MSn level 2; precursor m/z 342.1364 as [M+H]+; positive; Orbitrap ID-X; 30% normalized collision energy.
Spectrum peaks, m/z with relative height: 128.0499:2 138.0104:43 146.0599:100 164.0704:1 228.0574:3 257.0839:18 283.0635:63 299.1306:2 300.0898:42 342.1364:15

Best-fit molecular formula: C19H20ClN3O
Give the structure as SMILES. CC(C)NC(=O)N1CC(c2ccccc2)C(c2ccc(Cl)cc2)=N1
